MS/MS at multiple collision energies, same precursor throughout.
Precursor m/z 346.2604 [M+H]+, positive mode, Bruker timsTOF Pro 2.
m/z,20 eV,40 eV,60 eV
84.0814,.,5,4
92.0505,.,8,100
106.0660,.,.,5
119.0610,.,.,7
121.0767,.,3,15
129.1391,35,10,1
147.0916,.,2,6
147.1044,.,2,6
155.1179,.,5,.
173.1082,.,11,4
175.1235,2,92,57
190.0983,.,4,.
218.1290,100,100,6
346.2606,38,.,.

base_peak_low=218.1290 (C12H16N3O+); base_peak_high=92.0505 (C6H6N+)
1. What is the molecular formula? C19H31N5O
2. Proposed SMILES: CN(C)CC1CCN(C(=O)NC2CCN(Cc3ccncc3)CC2)C1
